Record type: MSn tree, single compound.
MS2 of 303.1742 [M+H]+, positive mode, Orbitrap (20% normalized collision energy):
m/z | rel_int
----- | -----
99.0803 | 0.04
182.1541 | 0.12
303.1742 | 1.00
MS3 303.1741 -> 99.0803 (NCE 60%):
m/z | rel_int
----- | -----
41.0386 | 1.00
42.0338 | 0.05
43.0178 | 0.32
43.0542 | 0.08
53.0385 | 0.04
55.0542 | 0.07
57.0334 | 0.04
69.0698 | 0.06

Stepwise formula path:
C14H27N2O3S+ -(C8H16N2O2S)-> C6H11O+
- What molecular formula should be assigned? C14H26N2O3S
- What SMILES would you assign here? C1(CN2CCC(NS(=O)(=O)C3CC3)CC2)CCOCC1
